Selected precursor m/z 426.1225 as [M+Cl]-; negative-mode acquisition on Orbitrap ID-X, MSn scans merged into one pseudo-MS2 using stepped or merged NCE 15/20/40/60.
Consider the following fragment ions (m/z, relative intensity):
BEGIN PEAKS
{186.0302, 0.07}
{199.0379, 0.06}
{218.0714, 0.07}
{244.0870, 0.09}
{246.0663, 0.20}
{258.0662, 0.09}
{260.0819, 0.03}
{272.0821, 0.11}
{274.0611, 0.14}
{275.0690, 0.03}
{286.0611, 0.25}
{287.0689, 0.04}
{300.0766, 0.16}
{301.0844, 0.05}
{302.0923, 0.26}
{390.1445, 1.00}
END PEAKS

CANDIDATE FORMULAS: C22H21N3O4 (-0.3 ppm), C13H27ClFN3O7 (+2.4 ppm), C12H27FN3O8P (+2.9 ppm), C15H26FN5O2S2 (+4.9 ppm); 57 CHNOPSFCl formulas within 5 ppm
FORMULA: C22H21N3O4
FRAGMENTS: 390.1445 C22H20N3O4-
CLASS: Organoheterocyclic compounds > Diazanaphthalenes > Benzodiazines
GROUPS: aniline nitrogen, benzene ring, pyrimidine, alkyne
NAME: Icotinib
SMILES: C#Cc1cccc(Nc2ncnc3cc4c(cc23)OCCOCCOCCO4)c1
